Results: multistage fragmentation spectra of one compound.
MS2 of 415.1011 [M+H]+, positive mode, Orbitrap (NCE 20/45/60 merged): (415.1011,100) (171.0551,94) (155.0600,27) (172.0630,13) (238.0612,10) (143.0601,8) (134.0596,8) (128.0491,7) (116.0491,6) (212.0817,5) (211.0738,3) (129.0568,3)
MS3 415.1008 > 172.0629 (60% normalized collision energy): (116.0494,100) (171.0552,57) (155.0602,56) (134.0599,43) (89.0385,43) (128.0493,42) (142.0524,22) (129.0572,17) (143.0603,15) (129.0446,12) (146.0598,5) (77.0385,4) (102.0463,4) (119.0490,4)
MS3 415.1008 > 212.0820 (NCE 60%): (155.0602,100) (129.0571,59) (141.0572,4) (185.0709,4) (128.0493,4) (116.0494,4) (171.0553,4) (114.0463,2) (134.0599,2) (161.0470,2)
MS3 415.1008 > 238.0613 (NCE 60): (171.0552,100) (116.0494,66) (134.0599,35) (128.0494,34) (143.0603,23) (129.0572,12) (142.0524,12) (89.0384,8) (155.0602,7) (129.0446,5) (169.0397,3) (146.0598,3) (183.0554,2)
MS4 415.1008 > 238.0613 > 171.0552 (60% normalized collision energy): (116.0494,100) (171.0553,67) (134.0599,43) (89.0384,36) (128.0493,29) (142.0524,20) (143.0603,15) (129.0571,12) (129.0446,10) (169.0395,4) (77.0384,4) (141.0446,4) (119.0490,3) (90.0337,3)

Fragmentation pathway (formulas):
C20H14F3N4O3+ -(C8H4F3NO2)-> C12H10N3O+
C20H14F3N4O3+ -(C7H6F3NO)-> C13H8N3O2+
Question: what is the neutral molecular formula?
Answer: C20H13F3N4O3
Question: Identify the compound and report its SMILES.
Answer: O=C(Cc1nnc(-c2ccc3ncccc3c2)o1)Nc1ccc(OC(F)(F)F)cc1
